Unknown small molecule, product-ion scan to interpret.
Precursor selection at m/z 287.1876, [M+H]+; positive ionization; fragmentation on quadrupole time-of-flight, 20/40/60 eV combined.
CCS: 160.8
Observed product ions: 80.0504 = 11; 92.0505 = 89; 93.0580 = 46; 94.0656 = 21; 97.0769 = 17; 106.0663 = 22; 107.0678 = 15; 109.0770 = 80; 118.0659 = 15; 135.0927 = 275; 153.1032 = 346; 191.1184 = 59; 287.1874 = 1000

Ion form [M+H]+; neutral M computed as 287.1876 - 1.0073 = 286.1803.
10 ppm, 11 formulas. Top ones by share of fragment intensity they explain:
C13H23FN4O2 -0.6 ppm, 91%
C14H27N2O2P -2.4 ppm, 91%
C16H22N4O +3.4 ppm, 98%
C9H19FN10 +8.8 ppm, 98%
NOTE: C16H22N4O and C9H19FN10 tie on coverage -> reporting C16H22N4O (+3.4 ppm, RDBE 8)
Fragments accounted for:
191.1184 C11H15N2O+, loss of C5H8N2
153.1032 C8H13N2O+, loss of C8H10N2
135.0927 C8H11N2+, loss of C8H12N2O
109.0770 C6H9N2+, loss of C10H14N2O
92.0505 C6H6N+, loss of C10H17N3O
Suggested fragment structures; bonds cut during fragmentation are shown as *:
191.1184 *CC1CN(Cc2ccccn2)CCO1
109.0770 *Cn1nc(C)cc1C
92.0505 *Cc1ccccn1
Candidate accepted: Cc1cc(C)n(CC2CN(Cc3ccccn3)CCO2)n1, C16H22N4O.
